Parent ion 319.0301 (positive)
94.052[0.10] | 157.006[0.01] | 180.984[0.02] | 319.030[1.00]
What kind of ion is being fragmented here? [M+H]+. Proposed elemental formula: C15H11ClN2O2S. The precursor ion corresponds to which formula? C15H12ClN2O2S+. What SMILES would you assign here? O=S(=O)(Nc1cccnc1)c1ccc(Cl)c2ccccc12. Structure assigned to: 4-chloro-N-pyridin-3-ylnaphthalene-1-sulfonamide. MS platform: Orbitrap ID-X. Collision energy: 20% (normalized).
